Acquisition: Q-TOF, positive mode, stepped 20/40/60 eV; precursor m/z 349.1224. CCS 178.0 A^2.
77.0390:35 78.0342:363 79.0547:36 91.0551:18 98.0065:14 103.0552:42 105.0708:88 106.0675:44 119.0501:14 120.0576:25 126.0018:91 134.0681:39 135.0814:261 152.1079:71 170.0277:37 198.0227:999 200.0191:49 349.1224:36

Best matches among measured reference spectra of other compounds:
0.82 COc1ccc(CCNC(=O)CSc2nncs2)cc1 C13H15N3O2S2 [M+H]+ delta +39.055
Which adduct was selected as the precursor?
[M+H]+
Elemental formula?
C17H20N2O4S
Which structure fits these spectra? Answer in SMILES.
COc1ccc(CCNC(=O)C(C)S(=O)(=O)c2ccccn2)cc1
